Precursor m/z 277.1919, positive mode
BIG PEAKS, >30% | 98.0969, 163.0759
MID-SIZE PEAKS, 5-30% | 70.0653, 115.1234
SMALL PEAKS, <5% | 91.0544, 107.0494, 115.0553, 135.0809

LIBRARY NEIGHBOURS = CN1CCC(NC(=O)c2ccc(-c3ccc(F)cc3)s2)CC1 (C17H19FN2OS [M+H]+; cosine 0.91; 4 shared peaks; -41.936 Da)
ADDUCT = [M+H]+
NEUTRAL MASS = 276.1838
FORMULA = C16H24N2O2
FRAGMENTS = 163.0759 C10H11O2+, 115.1234 C6H15N2+, 98.0969 C6H12N+, 91.0544 C7H7+, 70.0653 C4H8N+
DIAGNOSTIC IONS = 91.0544 = benzyl/tropylium
SMILES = CC(C)c1ccc(O)c(C(=O)NC2CCN(C)CC2)c1
INSTRUMENT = Bruker timsTOF Pro 2
COLLISION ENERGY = 40 eV
CCS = 172.4
